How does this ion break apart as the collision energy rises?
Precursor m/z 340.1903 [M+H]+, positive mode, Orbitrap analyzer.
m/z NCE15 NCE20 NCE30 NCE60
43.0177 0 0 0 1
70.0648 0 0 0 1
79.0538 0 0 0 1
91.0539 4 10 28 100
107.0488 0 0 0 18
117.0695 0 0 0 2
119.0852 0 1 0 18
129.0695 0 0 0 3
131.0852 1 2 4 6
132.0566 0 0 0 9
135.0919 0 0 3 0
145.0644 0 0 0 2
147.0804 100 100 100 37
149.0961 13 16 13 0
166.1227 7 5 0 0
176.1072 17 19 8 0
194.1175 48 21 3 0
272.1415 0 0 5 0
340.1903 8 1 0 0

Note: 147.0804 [C10H11O+] is the top peak at low CE, replaced by 91.0539 [C7H7+] once the energy is high.
{"fragments": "194.1175 C11H16NO2+, 176.1072 C11H14NO+, 149.0961 C10H13O+, 147.0804 C10H11O+, 119.0852 C9H11+, 107.0488 C7H7O+, 91.0539 C7H7+", "formula": "C21H25NO3", "smiles": "CC(O)(CCc1ccccc1)C(=O)NC1CCCOc2ccccc21"}
